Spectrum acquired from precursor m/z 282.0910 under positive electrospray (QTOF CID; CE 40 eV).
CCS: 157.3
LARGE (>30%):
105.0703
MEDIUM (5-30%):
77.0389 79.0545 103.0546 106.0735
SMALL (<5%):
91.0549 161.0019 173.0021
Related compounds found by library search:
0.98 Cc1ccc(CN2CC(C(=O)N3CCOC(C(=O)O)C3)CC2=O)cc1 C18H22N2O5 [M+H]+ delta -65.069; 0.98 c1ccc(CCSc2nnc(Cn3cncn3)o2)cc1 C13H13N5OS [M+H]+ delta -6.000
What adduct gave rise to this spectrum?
[M+H]+
Monoisotopic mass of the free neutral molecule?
281.0834
Formula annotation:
C12H15N3O3S
Formula, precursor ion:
C12H16N3O3S+
Structure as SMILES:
Cc1ccc(CNS(=O)(=O)c2c(N)noc2C)cc1
